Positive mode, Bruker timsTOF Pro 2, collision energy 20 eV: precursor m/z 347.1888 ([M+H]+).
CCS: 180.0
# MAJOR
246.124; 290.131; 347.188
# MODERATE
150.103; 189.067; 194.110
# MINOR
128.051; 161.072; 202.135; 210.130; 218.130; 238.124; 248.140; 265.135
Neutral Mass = 346.1805
Precursor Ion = C18H24FN4O2+
Fragments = 290.131 C15H17FN3O2+; 246.124 C13H16N3O2+; 194.110 C10H13FN3+; 189.067 C10H9N2O2+
Formula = C18H23FN4O2
Rdbe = 9
Smiles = Cn1ccnc1C1C(C(=O)N2CCC=C(F)C2)CCC(=O)N1C1CC1
